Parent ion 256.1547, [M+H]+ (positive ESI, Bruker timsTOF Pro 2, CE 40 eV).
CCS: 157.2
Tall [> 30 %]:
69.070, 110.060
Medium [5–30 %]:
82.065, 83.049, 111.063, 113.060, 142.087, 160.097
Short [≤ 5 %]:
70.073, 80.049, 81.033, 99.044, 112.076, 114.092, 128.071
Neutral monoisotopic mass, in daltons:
255.1471
What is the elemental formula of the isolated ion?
C13H22NO4+
Fragment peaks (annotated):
160.097 C7H14NO3+; 142.087 C7H12NO2+; 110.060 C6H8NO+; 83.049 C5H7O+; 69.070 C5H9+
Which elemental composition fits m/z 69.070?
C5H9+
Single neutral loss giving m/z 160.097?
C6H8O
What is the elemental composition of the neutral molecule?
C13H21NO4
Count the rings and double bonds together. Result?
4
Which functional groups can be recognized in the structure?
carboxylic acid, amide, methoxy, pyrrolidine
Proposed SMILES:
COCC1(C(=O)O)CCN(C(=O)C2CCCC2)C1
